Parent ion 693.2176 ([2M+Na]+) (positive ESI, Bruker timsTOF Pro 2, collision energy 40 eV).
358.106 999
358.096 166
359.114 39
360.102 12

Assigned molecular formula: C15H17F4NO3
